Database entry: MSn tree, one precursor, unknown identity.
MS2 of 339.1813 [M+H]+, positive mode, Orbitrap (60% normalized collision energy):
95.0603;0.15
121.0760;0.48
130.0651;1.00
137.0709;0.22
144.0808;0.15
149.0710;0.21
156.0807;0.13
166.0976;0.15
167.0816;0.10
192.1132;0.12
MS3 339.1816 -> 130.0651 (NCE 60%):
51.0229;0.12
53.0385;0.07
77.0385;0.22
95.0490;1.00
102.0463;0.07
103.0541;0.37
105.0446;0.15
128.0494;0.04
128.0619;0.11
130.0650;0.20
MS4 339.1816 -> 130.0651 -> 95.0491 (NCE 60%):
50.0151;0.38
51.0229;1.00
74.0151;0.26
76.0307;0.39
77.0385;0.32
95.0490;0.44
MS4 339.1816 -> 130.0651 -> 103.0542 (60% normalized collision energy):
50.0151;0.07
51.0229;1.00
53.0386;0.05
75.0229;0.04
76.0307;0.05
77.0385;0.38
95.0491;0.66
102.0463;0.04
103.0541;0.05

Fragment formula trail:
C19H23N4O2+ -(C10H15N3O2)-> C9H8N+ -(CHN)-> C8H7+
Top-ranked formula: C19H22N4O2
What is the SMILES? O=C(NC(CO)Cc1c[nH]c2ccccc12)C1CCc2nccn2C1
